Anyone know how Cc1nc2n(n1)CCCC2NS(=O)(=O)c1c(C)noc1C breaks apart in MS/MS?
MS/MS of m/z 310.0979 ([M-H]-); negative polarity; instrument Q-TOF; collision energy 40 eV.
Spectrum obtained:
**major, over 30%** 82.041 108.057
**moderate, 5 to 30%** 63.963 96.046 96.049 109.050 134.073 151.098 160.007
**minor, up to 5%** 64.970 65.998 215.058
CCS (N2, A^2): 167.1
